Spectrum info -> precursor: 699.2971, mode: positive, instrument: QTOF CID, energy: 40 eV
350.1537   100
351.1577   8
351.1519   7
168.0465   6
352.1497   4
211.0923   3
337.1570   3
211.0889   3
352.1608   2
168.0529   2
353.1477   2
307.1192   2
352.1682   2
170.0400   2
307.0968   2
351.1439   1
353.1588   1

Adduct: [2M+H]+
Formula: C15H22F3N3OS
Smiles: CC(C)Cc1nc(C(=O)N2CCN(C(C)C(F)(F)F)CC2)cs1
